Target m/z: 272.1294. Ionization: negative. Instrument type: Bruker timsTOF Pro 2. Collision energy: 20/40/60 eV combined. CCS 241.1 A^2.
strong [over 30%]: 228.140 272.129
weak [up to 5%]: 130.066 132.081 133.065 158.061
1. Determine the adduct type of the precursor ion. [M-H]-
2. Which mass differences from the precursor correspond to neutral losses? CO2 (carbon dioxide) to 228.140
3. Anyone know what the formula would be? C16H19NO3
4. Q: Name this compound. 2-(1-ethylcyclopropanecarbonyl)-1,2,3,4-tetrahydroisoquinoline-5-carboxylic acid
5. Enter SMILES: CCC1(C(=O)N2CCc3c(cccc3C(=O)O)C2)CC1
